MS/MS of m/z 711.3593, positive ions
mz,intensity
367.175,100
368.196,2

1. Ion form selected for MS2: [2M+Na]+
2. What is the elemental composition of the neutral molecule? C18H24N4O3
3. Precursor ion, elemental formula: C36H48N8NaO6+
4. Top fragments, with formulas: 367.175 C18H24N4NaO3+
5. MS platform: Bruker timsTOF Pro 2
6. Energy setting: 40 eV
7. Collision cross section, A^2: 260.4
